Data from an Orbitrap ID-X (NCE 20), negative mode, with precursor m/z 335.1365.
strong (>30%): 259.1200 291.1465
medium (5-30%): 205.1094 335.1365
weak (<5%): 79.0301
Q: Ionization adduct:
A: [M-H]-
Q: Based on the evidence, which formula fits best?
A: C15H20N4O5
Q: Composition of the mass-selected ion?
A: C15H19N4O5-
Q: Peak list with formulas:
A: 291.1465 C14H19N4O3-; 259.1200 C13H15N4O2-; 205.1094 C10H13N4O-; 79.0301 C4H3N2-
Q: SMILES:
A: COCCC(=O)N1CCC(NC(=O)c2cnc(C(=O)O)cn2)CC1
